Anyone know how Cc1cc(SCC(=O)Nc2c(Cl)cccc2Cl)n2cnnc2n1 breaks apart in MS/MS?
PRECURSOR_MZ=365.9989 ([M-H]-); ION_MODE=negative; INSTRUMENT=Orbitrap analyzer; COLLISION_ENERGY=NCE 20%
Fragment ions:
165.0226  1.00; 292.0143  0.45; 179.0383  0.20; 133.0509  0.10; 365.9966  0.06; 205.0174  0.03; 330.0201  0.02
